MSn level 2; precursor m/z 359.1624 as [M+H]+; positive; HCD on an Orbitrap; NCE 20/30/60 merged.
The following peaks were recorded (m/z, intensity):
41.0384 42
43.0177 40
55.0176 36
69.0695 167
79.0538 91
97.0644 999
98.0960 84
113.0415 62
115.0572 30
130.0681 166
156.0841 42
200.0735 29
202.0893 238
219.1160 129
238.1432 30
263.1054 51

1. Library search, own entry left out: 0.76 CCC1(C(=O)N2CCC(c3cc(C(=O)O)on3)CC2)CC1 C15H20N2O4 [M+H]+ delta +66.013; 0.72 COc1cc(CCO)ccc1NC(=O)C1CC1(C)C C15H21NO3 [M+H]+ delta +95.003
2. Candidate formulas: C17H27FN2OS2 (+0.7 ppm), C16H26N2O5S (-3.1 ppm), C20H26N2S2 (+3.9 ppm), C15H32FO2PS2 (-3.9 ppm); 40 CHNOPSFCl formulas within 5 ppm
3. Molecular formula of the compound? C16H26N2O5S
4. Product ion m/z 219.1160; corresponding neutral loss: C7H8O3
5. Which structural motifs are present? carboxylic acid, amide, primary amine, thioether
6. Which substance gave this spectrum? Cilastatin
7. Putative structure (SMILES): CC1(C)CC1C(=O)NC(=CCCCCSCC(N)C(=O)O)C(=O)O
